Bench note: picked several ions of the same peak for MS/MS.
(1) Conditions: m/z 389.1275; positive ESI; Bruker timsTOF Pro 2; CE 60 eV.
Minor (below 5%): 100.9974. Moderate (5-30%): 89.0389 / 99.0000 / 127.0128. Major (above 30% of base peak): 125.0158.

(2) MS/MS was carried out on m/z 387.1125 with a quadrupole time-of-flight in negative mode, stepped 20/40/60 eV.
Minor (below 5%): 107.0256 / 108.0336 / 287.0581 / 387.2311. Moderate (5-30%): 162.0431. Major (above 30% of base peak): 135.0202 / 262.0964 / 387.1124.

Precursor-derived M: 388.1202 from 389.1275 as [M+H]+, 388.1198 from 387.1125 as [M-H]-.
Deduce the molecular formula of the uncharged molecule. C20H21ClN2O4
Assigned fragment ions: from the [M-H]- precursor, 262.0964 C13H14N2O4-, 162.0431 C8H6N2O2-, 135.0202 C6H3N2O2-, 107.0256 C5H3N2O-
Give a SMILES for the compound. COC(=O)C1(C)CC(C(=O)Nc2ccc(=O)n(Cc3ccc(Cl)cc3)c2)C1
